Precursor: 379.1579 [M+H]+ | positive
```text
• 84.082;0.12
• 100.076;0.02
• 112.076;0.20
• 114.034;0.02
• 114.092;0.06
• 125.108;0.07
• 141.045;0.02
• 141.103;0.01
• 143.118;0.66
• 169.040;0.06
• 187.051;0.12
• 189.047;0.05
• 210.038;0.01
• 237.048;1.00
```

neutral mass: 378.1503
formula: C18H20F2N4O3
precursor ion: C18H21F2N4O3+
diagnostic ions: 84.082 = tetrahydropyridinium (piperidine type)
smiles: CNC(=O)C1CCCN(C(=O)c2c[nH]nc2-c2cccc(OC(F)F)c2)C1
name: 1-{3-[3-(difluoromethoxy)phenyl]-1H-pyrazole-4-carbonyl}-N-methylpiperidine-3-carboxamide
instrument: Bruker timsTOF Pro 2
collision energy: 40 eV
ccs: 183.0
